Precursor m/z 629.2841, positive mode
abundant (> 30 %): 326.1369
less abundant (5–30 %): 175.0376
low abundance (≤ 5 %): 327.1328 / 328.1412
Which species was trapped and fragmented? [2M+Na]+. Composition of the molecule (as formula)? C17H21NO4. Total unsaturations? 8. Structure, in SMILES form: COc1ccccc1C(=O)N1C(C(=O)O)CC2CCCCC21. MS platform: Bruker timsTOF Pro 2. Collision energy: 60 eV. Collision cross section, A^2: 245.0.
